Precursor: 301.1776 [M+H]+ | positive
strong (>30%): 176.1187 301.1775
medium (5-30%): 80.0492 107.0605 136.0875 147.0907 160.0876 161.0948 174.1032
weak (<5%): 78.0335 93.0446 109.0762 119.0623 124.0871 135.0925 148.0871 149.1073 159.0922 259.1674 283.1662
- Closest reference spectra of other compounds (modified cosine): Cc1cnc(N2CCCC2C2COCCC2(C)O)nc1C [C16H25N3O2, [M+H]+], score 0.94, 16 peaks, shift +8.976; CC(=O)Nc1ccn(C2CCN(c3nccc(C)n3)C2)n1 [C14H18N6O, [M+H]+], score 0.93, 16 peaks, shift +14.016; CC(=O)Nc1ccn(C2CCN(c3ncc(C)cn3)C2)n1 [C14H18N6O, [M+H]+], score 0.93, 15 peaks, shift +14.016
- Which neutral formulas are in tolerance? C15H20N6O (+1.5 ppm), C9H22F2N6O3 (-6.1 ppm), C12H24N6OS (-9.7 ppm); 22 CHNOPSFCl formulas within 10 ppm
- Proposed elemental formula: C15H20N6O
- Assign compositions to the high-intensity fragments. 176.1187 C10H14N3+; 174.1032 C10H12N3+; 160.0876 C9H10N3+; 159.0922 C10H11N2+; 147.0907 C9H11N2+; 136.0875 C7H10N3+; 124.0871 C6H10N3+; 107.0605 C6H7N2+
- Anyone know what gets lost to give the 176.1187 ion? C5H7N3O
- What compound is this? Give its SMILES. CC(=O)Nc1ccn(C2CCN(c3ncc(C)c(C)n3)C2)n1
- Which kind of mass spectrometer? Bruker timsTOF Pro 2
- Energy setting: 20/40/60 eV combined
- CCS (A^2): 166.3
